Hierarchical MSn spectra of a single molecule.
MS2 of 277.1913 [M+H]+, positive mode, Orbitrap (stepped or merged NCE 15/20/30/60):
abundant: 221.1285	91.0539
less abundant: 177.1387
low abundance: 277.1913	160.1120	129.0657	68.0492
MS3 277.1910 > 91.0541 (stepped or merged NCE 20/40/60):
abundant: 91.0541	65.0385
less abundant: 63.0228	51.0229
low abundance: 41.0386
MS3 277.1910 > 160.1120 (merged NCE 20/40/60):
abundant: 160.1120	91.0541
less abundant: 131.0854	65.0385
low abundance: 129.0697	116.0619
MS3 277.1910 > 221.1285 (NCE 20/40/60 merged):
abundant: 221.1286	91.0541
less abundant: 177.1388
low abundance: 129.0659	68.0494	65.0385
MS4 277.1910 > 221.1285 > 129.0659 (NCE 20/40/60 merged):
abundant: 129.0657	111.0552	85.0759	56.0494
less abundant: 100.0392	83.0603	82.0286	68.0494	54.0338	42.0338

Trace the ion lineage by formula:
C16H25N2O2+ -(C9H18N2O2)-> C7H7+
C16H25N2O2+ -(C5H11NO2)-> C11H14N+
C16H25N2O2+ -(C4H8)-> C12H17N2O2+ -(C7H8)-> C5H9N2O2+
Question: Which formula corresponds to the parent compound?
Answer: C16H24N2O2
Question: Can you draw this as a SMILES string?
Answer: CC(C)(C)OC(=O)NC1CCN(Cc2ccccc2)C1
